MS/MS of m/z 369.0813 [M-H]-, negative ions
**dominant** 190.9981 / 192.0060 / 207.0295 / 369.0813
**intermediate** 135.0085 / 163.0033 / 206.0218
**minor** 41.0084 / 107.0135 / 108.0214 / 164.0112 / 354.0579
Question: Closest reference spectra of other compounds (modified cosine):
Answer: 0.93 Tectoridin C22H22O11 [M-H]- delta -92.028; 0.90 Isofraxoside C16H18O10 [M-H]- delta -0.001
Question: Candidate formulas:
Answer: C12H17ClF6N2O2 (+0.8 ppm), C11H19ClN4O8 (-1.5 ppm), C18H12F2N4O3 (+2.2 ppm), C16H18O10 (-3.8 ppm); 74 CHNOPSFCl formulas within 5 ppm
Question: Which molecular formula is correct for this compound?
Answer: C16H18O10
Question: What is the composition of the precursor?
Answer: C16H17O10-
Question: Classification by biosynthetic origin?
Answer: Shikimates and Phenylpropanoids; Coumarins
Question: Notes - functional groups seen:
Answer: phenol; alcohol; methoxy; glycoside; benzene ring
Question: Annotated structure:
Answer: OC1C(O)C(CO)OC(Oc2c(O)c(OC)cc3ccc(=O)oc23)C1O
Question: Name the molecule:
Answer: Fraxin
Question: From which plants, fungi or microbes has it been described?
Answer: Fraxinus ornus, Fraxinus longicuspis, Fraxinus excelsior, Parthenocissus tricuspidata, among others
Question: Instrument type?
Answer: Orbitrap ID-X
Question: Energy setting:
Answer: NCE 20/30/60 merged
